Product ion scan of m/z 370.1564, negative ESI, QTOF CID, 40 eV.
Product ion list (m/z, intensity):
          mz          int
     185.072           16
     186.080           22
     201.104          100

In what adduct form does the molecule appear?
[M-H]-
Which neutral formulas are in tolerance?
C23H21N3O2 (+0.8 ppm), C15H22F5N3O2 (+1.2 ppm), C13H27F2N5OS2 (+3.1 ppm), C12H27Cl2N7O2 (+9.0 ppm), C15H28F2NO5P (-9.8 ppm); 70 CHNOPSFCl formulas within 10 ppm
Formula:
C23H21N3O2
Formula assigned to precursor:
C23H20N3O2-
Proposed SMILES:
CC(C)c1ccc2nc(CC(=O)Nc3cccc4ccccc34)[nH]c(=O)c2c1
